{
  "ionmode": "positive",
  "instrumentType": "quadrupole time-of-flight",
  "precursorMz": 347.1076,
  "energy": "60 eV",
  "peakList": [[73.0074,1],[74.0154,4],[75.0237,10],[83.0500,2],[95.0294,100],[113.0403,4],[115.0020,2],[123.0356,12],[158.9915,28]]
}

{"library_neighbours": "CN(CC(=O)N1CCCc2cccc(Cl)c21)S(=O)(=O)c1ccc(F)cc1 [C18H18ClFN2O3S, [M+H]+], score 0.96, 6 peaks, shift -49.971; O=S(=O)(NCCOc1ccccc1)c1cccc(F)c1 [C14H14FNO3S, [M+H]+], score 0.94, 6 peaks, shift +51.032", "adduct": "[M+H]+", "formula": "C14H19FN2O5S", "groups": "carboxylic acid; amide; sulfonamide; benzene ring; aryl fluoride", "smiles": "CC(NC(=O)CCNS(=O)(=O)c1ccc(F)cc1)C(C)C(=O)O"}
